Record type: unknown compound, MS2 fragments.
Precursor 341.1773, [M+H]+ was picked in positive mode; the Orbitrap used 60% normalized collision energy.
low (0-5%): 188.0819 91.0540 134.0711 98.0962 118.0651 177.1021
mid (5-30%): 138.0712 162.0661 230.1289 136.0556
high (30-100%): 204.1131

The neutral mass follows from [M+H]+ as 341.1773 - 1.0073 = 340.1700 Da.
formula_candidates=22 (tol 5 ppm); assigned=C19H21FN4O; error=+0.2 ppm; rdbe=11
Fragment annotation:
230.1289 C13H16N3O+, loss of C6H6FN
204.1131 C11H14N3O+, loss of C8H8FN
188.0819 C10H10N3O+, loss of C9H12FN
162.0661 C8H8N3O+, loss of C11H14FN
138.0712 C8H9FN+, loss of C11H13N3O
136.0556 C8H7FN+, loss of C11H15N3O
All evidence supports C19H21FN4O with the connectivity c1(N2CCN(c3ncc4c(n3)CC(C)CC4=O)CC2)ccc(F)cc1.
